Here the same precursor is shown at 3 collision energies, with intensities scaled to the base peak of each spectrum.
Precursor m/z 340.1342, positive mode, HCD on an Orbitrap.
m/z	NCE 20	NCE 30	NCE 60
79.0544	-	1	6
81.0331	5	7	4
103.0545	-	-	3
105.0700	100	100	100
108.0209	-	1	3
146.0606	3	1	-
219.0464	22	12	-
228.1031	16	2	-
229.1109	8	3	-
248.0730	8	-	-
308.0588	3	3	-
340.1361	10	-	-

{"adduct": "[M+H]+", "fragments": "105.0700 C8H9+", "formula": "C20H18FNO3", "smiles": "Cc1ccc(CNC(=O)c2ccc(COc3ccc(F)cc3)o2)cc1"}
